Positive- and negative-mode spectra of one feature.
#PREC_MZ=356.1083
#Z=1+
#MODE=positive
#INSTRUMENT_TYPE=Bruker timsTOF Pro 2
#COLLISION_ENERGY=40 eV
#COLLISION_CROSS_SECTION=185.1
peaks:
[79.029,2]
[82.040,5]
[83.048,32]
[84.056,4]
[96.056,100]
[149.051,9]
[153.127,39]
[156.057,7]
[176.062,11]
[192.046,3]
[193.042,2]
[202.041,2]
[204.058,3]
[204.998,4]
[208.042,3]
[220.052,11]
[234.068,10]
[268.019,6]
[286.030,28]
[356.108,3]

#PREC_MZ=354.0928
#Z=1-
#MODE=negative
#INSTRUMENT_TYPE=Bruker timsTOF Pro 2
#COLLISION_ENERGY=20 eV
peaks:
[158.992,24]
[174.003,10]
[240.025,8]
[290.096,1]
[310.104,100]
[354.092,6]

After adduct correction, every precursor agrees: 355.1010 from 356.1083 as [M+H]+, 355.1001 from 354.0928 as [M-H]-.
Q: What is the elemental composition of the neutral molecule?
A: C15H18FN3O4S
Q: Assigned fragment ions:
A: from the [M-H]- precursor, 310.104 C14H17FN3O2S-; 240.025 C9H7FN3O2S-; 174.003 C6H5FNO2S-; 158.992 C6H4FO2S-
Q: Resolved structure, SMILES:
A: CC(C)CCn1ccc(NS(=O)(=O)c2ccc(C(=O)O)c(F)c2)n1
